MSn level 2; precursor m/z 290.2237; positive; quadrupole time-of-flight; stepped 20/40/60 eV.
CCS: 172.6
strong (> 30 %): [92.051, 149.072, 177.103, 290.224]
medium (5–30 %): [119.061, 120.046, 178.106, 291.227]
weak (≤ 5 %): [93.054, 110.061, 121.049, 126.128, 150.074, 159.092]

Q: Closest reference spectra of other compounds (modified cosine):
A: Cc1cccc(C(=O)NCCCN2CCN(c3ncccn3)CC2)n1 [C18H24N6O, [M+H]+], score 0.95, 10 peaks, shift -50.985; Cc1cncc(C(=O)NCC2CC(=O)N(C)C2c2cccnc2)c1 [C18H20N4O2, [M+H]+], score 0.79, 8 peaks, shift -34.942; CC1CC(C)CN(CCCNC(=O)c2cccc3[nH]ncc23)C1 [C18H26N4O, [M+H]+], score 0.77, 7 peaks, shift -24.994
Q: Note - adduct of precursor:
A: [M+H]+
Q: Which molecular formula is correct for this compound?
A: C17H27N3O
Q: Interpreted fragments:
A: 177.103 C10H13N2O+, 149.072 C8H9N2O+, 92.051 C6H6N+
Q: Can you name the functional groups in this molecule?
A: amide, tertiary amine, pyridine, piperidine
Q: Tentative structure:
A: Cc1cccc(C(=O)NCCCN2CC(C)CC(C)C2)n1
